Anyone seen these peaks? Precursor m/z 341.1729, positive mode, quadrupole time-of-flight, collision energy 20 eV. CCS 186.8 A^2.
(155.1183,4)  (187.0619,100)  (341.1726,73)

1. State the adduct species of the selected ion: [M+H]+
2. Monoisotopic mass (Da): 340.1648
3. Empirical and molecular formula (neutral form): C17H20N6O2
4. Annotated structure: CN1CC2C(CCCN2C(=O)Nc2cnn(-c3ccncc3)c2)C1=O
